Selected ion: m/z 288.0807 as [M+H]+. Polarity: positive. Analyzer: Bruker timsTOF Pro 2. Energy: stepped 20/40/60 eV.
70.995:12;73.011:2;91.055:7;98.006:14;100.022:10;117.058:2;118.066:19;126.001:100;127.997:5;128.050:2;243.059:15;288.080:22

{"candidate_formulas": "C9H16F3N3S2 (-1.2 ppm), C14H13N3O2S (+2.0 ppm), C9H19FNO4PS (-7.7 ppm); 40 CHNOPSFCl formulas within 10 ppm", "formula": "C14H13N3O2S", "neutral_losses": "CH3NO (formamide (or NH3 + CO)) to 243.059", "diagnostic_ions": "91.055 = benzyl/tropylium", "rdbe": "10", "smiles": "Cc1ncsc1C(=O)N1c2ccccc2CC1C(N)=O"}
